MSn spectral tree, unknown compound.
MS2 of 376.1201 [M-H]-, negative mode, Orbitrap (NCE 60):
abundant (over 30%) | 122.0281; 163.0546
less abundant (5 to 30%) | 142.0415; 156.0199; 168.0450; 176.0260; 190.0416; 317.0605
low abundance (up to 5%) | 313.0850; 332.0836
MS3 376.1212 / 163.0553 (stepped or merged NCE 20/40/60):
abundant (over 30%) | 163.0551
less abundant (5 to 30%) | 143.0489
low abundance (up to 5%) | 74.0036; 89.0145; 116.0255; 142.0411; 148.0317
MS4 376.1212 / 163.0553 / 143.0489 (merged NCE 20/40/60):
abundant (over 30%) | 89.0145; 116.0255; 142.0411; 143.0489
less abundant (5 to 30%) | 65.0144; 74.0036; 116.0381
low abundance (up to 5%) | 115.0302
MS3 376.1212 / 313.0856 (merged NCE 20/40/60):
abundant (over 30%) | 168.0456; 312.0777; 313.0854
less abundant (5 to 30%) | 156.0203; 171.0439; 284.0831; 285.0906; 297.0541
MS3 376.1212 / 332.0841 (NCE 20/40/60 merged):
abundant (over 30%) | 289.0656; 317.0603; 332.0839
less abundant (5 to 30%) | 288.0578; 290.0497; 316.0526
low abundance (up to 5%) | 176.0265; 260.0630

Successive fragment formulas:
C20H15FN5O2-, minus CH4N2 gives C19H11FN3O2-
What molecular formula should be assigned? C20H16FN5O2. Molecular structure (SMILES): c1(C(=O)Nc2ccc(F)c(-n3nnnc3C)c2)ccc(OC)c2ccccc12.
